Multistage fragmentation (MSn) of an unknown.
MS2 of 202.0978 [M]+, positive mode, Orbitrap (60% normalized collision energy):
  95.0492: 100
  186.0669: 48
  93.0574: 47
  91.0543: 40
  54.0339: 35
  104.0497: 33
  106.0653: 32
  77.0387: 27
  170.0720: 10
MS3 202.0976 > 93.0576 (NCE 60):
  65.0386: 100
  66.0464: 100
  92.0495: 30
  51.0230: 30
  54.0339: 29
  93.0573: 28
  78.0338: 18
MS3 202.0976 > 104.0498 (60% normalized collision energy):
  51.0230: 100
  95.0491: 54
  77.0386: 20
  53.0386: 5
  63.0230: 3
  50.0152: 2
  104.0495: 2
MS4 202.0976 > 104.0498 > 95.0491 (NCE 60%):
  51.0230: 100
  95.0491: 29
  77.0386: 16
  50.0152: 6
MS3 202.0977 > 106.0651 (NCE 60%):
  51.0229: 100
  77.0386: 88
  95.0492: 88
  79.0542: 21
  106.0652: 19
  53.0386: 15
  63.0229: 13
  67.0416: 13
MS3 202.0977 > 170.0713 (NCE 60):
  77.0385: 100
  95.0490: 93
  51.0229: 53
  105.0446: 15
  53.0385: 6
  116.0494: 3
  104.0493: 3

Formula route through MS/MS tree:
C11H12N3O+ -(CH4O)-> C10H8N3+
Formula	C11H12N3O+
Class	Pyridazines and derivatives
Smiles	COc1cc(N)cn[n+]1-c1ccccc1
Name	amezinium
